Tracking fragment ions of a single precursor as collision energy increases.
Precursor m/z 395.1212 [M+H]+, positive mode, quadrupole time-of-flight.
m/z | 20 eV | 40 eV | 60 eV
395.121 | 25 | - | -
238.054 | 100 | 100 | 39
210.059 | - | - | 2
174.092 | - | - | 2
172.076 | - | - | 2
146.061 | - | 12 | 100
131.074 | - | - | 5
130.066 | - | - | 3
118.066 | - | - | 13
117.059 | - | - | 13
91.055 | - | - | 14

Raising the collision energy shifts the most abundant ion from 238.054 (C11H12NO3S+) to 146.061 (C9H8NO+).
Annotate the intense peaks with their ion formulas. 238.054 C11H12NO3S+; 146.061 C9H8NO+; 118.066 C8H8N+; 117.059 C8H7N+; 91.055 C7H7+
Elemental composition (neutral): C17H22N4O3S2
Structure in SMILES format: Cc1cc(N2CCCS2(=O)=O)ccc1C(=O)Nc1nnc(C(C)(C)C)s1
